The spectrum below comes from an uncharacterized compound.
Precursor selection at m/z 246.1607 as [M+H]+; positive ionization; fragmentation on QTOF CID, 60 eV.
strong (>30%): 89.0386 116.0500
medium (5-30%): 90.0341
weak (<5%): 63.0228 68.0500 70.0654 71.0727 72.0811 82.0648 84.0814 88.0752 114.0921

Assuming [M+H]+, what neutral mass results? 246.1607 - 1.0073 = 245.1534 Da.
Note: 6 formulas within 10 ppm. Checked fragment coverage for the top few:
C11H20FN3O2 -2.2 ppm, 8%
C14H19N3O +2.5 ppm, 100%
C12H24NO2P -4.3 ppm, 8%
C7H16FN9 +8.8 ppm, 53%
The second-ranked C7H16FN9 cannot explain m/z 114.0921, whereas C14H19N3O assigns it as C6H12NO+.
Highest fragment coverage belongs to C14H19N3O, which deviates by +2.5 ppm and has RDBE 7.
Identify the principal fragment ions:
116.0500 C8H6N+, loss of C6H14N2O
89.0386 C7H5+, loss of C7H15N3O
88.0752 C4H10NO+, loss of C10H10N2
72.0811 C4H10N+, loss of C10H10N2O
Best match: 3-({[(4-methylmorpholin-2-yl)methyl]amino}methyl)benzonitrile (C14H19N3O), SMILES CN1CCOC(CNCc2cccc(C#N)c2)C1
